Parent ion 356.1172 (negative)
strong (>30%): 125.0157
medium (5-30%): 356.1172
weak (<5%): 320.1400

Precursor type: [M-H]-
Top-ranked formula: C19H20ClN3O2
What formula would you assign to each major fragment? 320.1400 C19H18N3O2-, 125.0157 C7H6Cl-
Connectivity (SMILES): CN1C(=O)CC(CNC(=O)Cc2ccccc2Cl)C1c1cccnc1
Instrument: Bruker timsTOF Pro 2
CE: 20/40/60 eV combined
Collision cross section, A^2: 182.9
